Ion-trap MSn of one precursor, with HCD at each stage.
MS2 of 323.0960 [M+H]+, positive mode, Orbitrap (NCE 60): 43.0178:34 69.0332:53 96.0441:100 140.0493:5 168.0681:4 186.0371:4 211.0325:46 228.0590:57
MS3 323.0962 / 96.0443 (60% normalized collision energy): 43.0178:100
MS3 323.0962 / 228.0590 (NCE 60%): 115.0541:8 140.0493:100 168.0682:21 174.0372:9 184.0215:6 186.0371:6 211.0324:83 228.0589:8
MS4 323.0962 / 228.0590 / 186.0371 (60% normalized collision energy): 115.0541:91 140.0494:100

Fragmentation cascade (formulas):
C17H15N4OS+, minus C12H9N3S gives C5H6NO+
C17H15N4OS+, minus C5H5NO gives C12H10N3S+, minus CH2N2 gives C11H8NS+
formula: C17H14N4OS
smiles: Cc1ocnc1CNc1ncnc2sc(-c3ccccc3)cc12
